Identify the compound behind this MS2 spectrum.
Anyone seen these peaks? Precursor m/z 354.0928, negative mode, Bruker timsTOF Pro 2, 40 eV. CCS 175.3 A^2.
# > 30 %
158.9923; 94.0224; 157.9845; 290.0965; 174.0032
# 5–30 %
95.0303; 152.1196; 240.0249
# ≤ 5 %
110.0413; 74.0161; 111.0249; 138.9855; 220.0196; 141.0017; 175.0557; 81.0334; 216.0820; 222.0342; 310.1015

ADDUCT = [M-H]-
FORMULA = C15H18FN3O4S
SMILES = CC(C)CCn1ccc(NS(=O)(=O)c2ccc(C(=O)O)c(F)c2)n1
